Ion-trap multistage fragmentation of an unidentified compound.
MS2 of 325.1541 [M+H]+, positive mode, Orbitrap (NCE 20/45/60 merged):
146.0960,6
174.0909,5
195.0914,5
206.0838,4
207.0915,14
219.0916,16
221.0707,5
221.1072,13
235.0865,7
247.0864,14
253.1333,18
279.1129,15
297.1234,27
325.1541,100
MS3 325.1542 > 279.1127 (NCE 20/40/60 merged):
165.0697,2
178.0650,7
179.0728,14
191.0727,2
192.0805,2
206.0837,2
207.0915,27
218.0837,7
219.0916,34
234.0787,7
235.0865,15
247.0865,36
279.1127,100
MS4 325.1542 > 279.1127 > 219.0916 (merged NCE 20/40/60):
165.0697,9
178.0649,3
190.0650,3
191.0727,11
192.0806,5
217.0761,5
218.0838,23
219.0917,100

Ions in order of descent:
C19H21N2O3+ -(C2H6O)-> C17H15N2O2+ -(C2H4O2)-> C15H11N2+
Which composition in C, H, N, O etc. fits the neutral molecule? C19H20N2O3
What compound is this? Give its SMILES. CCOC(=O)c1cnc2c(ccc3ccccc32)c1NCCOC
